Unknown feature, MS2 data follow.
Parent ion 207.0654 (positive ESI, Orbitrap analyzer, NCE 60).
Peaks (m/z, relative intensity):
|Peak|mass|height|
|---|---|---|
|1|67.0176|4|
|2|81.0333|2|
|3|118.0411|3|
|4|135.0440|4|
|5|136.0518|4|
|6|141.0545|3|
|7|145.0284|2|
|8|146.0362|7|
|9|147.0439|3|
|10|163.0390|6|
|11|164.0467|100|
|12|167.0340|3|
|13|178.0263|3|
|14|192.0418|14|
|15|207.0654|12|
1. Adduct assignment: [M+H]+
2. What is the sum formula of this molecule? C11H10O4
3. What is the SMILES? COc1cc(O)c2c(=O)cc(C)oc2c1
4. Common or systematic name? Eugenin
